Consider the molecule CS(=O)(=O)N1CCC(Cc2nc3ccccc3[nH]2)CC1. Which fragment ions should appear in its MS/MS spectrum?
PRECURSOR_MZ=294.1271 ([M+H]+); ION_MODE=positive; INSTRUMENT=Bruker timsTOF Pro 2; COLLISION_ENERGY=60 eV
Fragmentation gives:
82.065, 9% <C5H8N+> / 92.050, 10% / 104.050, 3% / 118.053, 4% <C7H6N2+> / 119.061, 31% <C7H7N2+> / 131.061, 44% <C8H7N2+> / 132.069, 100% <C8H8N2+> / 143.061, 3% <C9H7N2+> / 144.069, 4% <C9H8N2+> / 145.077, 24% <C9H9N2+> / 156.068, 6% <C10H8N2+> / 157.076, 11% <C10H9N2+> / 158.084, 11% <C10H10N2+> / 159.092, 49% <C10H11N2+> / 169.077, 21% <C11H9N2+> / 171.093, 16% <C11H11N2+> / 173.108, 5% <C11H13N2+>
Collision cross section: 162.9
